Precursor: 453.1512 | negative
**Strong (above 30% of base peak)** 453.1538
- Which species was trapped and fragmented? [M+Cl]-
- Formula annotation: C21H24F2N4O3
- MS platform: Orbitrap ID-X
- Energy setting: merged NCE 15/20/60
